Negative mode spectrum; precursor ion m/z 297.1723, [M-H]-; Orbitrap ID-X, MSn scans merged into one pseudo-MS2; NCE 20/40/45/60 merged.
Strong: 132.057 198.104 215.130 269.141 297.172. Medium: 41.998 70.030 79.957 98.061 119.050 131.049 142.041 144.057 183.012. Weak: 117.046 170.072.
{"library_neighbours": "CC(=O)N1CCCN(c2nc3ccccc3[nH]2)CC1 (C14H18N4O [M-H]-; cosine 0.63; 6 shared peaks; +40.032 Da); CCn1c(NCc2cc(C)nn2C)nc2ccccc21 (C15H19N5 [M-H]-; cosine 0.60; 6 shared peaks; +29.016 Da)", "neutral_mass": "298.1794", "candidate_formulas": "C17H22N4O (+0.7 ppm), C14H23FN4O2 (-3.1 ppm), C15H27N2O2P (-4.8 ppm); 7 CHNOPSFCl formulas within 5 ppm", "formula": "C17H22N4O", "fragments": "269.141 C15H17N4O-; 215.130 C12H15N4-; 198.104 C12H12N3-; 132.057 C7H6N3-; 70.030 C3H4NO-", "diagnostic_ions": "41.998 = cyanate", "groups": "amide; benzene ring; piperidine; imidazole", "smiles": "O=C(NC1CCN(c2nc3ccccc3[nH]2)CC1)C1CCC1"}
